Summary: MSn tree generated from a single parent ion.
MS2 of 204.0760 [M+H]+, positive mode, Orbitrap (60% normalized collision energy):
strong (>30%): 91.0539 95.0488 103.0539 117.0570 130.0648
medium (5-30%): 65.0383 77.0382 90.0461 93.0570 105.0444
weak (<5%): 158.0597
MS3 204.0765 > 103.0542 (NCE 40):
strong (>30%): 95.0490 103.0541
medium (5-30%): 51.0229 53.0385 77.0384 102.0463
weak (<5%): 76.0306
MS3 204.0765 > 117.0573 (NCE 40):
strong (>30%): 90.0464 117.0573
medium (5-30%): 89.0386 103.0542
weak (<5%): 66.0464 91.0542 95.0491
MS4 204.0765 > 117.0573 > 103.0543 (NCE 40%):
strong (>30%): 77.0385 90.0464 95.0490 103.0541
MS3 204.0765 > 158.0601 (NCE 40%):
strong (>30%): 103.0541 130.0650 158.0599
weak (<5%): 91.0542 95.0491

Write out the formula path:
C10H10N3O2+ -(H2N2O)-> C10H8NO+
{"formula": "C10H9N3O2", "smiles": "Cc1ccc(-n2cc(C(=O)O)nn2)cc1", "name": "1-(4-methylphenyl)-1H-1,2,3-triazole-4-carboxylic acid"}
